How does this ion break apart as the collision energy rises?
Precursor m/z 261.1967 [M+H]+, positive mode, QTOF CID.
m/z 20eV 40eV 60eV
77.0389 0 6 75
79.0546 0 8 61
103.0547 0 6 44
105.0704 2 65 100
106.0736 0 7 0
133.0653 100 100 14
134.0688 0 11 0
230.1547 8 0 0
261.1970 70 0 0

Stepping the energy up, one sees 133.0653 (C9H9O+) lose its lead to 105.0704 (C8H9+).
- Which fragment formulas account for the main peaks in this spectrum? 133.0653 C9H9O+, 105.0704 C8H9+, 103.0547 C8H7+, 79.0546 C6H7+, 77.0389 C6H5+
- Predicted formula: C16H24N2O
- Structure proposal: c1(C)ccc(C(=O)N2CCCC(CNC)C2)c(C)c1
